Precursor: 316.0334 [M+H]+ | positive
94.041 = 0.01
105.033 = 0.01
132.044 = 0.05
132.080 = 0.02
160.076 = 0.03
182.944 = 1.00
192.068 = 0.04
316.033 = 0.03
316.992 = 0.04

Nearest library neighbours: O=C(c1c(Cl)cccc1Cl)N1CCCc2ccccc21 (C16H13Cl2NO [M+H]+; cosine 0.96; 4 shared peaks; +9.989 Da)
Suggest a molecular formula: C16H14BrNO
Please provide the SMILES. O=C(c1ccccc1Br)N1CCCc2ccccc21
MS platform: Orbitrap ID-X
Energy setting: NCE 45
